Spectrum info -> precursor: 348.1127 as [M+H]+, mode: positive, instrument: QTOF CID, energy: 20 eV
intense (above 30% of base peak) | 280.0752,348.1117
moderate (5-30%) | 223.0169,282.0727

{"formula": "C15H17N5O3S", "fragments": "280.0752 C12H14N3O3S+; 223.0169 C9H7N2O3S+", "rdbe": "10", "groups": "amide, thiophene, imidazole, pyrimidine", "smiles": "Cn1c(=O)c2cc(C(=O)NCCCn3ccnc3)sc2n(C)c1=O"}
